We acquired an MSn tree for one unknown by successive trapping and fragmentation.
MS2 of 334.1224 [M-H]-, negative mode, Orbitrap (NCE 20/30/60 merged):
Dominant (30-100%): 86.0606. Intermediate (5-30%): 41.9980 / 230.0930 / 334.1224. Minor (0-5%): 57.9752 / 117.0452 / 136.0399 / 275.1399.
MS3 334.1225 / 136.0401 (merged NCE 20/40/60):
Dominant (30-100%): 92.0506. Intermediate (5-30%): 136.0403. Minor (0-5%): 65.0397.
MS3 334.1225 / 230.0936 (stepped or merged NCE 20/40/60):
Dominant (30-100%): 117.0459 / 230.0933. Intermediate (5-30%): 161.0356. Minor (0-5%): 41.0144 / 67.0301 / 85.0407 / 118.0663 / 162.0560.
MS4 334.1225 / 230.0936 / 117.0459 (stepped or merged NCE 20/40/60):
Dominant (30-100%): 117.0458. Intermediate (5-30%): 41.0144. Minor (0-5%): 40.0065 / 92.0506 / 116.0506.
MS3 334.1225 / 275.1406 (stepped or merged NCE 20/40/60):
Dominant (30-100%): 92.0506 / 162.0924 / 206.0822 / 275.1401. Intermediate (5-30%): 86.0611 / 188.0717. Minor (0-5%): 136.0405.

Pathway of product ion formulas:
C16H20N3O3S-, minus CHNS gives C15H19N2O3-
Composition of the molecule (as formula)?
C16H21N3O3S
Best-matching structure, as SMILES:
CC(C)C(=O)NC(=S)Nc1ccccc1C(=O)N1CCOCC1
